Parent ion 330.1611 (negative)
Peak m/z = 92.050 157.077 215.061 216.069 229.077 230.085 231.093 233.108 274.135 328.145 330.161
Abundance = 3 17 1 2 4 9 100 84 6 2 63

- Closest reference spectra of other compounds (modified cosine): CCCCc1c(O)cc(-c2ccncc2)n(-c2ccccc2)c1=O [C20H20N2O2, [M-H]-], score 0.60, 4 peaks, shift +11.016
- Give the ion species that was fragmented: [M-H]-
- Which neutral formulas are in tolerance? C21H21N3O (-0.3 ppm), C10H26FN5O4S (-1.7 ppm), C14H18FN9 (+4.4 ppm); 18 CHNOPSFCl formulas within 5 ppm
- Which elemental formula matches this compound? C21H21N3O
- Product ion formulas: 274.135 C18H16N3-; 233.108 C16H13N2-; 231.093 C16H11N2-; 230.085 C16H10N2-; 229.077 C16H9N2-; 157.077 C10H9N2-
- Substructures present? amide; aniline nitrogen; benzene ring; pyridine; pyrrolidine
- Putative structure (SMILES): Cc1ccc2nc(C(=O)N3CCCC3)cc(Nc3ccccc3)c2c1
- Instrument: Orbitrap ID-X, MSn scans merged into one pseudo-MS2
- Energy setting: stepped or merged NCE 20/40/60
